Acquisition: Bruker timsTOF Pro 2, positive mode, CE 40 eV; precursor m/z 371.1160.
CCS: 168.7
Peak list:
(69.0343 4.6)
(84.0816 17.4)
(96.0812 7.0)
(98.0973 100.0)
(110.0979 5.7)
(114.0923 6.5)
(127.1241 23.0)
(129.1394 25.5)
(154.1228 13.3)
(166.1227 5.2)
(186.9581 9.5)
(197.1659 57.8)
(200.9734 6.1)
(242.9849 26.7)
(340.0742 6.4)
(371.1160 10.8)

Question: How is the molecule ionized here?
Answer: [M+Na]+
Question: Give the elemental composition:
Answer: C16H20N4O3S
Question: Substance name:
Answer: methyl 5-({4-[(1H-pyrazol-1-yl)methyl]piperidine-1-carbonyl}amino)thiophene-3-carboxylate
Question: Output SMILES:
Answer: COC(=O)c1csc(NC(=O)N2CCC(Cn3cccn3)CC2)c1
